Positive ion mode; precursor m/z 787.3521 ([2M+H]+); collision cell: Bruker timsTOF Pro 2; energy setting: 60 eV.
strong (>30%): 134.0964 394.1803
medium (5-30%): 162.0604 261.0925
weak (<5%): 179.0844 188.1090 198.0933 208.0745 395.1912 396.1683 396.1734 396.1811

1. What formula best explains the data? C19H27N3O4S
2. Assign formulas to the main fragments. 134.0964 C9H12N+
3. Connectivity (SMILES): Cc1cccc(N2CC(C(=O)NC3CCN(S(C)(=O)=O)CC3)CC2=O)c1C
